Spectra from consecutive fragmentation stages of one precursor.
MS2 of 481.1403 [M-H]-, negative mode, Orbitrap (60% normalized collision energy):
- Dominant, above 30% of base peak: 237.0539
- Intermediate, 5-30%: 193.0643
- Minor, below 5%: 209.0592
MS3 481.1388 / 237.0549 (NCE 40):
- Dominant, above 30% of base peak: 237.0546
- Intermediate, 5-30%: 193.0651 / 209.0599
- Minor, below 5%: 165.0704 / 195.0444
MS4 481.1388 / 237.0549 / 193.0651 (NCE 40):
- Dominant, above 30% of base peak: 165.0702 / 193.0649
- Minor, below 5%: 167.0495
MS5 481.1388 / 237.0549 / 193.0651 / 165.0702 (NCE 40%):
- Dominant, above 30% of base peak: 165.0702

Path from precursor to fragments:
C28H21N2O6-, minus C13H12N2O3 gives C15H9O3-, minus CO2 gives C14H9O-, minus CO gives C13H9-
FORMULA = C28H22N2O6
CLASS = Neoflavonoids / Neoflavones
SMILES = O=C(COc1ccc2c(-c3ccccc3)cc(=O)oc2c1)NC(Cc1c[nH]c2ccccc12)C(=O)O
